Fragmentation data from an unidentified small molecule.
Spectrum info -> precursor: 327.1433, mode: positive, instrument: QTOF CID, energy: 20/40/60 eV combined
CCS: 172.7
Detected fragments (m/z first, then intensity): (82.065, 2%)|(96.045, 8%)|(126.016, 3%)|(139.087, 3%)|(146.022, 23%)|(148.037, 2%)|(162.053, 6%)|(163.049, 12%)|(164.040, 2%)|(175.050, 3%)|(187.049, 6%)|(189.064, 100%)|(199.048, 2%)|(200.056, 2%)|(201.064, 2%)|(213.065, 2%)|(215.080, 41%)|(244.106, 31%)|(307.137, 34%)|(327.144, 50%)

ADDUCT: [M+H]+
FORMULA: C15H17F3N4O
SMILES: Cc1cc(CN2CCN(c3ccc(C(F)(F)F)cn3)CC2)on1
